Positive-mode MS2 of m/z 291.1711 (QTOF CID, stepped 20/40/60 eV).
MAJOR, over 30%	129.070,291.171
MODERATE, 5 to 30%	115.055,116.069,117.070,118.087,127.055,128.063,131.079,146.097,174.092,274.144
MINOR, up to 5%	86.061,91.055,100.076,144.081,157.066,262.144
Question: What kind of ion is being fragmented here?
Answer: [M+H]+
Question: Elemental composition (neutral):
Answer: C16H22N2O3
Question: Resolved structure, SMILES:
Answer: N1(C(=O)Cc2cccc3c2CCNC3)CCOC(CO)C1
